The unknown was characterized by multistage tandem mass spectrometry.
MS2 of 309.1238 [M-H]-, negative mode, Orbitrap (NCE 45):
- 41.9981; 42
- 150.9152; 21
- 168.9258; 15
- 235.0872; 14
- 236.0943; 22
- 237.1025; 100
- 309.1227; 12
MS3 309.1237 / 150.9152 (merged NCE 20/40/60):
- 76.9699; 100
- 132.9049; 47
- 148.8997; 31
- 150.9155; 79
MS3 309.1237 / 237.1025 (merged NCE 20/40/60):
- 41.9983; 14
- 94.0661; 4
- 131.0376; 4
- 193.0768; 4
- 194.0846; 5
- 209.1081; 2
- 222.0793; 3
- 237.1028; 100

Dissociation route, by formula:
C18H17N2O3-, minus C3H4O2 gives C15H13N2O-
Q: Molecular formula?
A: C18H18N2O3
Q: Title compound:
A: VEGF Receptor 2 Kinase Inhibitor I
Q: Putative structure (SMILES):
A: CCOC(=O)c1c(C)[nH]c(C=C2C(=O)Nc3ccccc32)c1C
